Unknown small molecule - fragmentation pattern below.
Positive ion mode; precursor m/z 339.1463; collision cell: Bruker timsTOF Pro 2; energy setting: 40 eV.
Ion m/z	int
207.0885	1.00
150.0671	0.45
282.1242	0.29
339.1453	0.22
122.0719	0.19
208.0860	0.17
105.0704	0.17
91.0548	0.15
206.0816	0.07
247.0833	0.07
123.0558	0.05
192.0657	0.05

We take [M+H]+, so the intact neutral weighs 339.1463 - 1.0073 = 338.1390 Da.
10 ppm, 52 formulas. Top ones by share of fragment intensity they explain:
C18H18N4O3 +3.4 ppm, 93%
C13H19ClN8O +5.9 ppm, 93%
C12H19N8O2P +6.4 ppm, 93%
Parsimony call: C18H18N4O3 (+3.4 ppm, RDBE 12) beats C13H19ClN8O, which covers the fragments equally but needs more heteroatom kinds.
MS2 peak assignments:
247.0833 C11H11N4O3+, loss of toluene (C7H8)
207.0885 C9H11N4O2+, loss of C9H8O
150.0671 C7H8N3O+, loss of C11H11NO2
105.0704 C8H9+, loss of C10H10N4O3
91.0548 C7H7+, loss of C11H12N4O3; benzyl/tropylium
The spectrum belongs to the C18H18N4O3 compound Cn1c(=O)c2cc(NC(=O)CCc3ccccc3)cnc2n(C)c1=O.
